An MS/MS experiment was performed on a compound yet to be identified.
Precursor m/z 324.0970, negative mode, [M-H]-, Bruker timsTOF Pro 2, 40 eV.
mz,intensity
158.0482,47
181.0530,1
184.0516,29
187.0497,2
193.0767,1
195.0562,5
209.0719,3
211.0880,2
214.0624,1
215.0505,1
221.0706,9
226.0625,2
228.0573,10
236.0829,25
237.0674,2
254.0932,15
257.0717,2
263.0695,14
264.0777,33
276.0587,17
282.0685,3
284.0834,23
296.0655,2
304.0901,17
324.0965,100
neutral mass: 325.1038
precursor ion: C15H13F3N3O2-
formula: C15H14F3N3O2
rdbe: 9
smiles: Cc1nc2cc(C(=O)N3CCCC3C(F)(F)F)ccc2c(=O)[nH]1
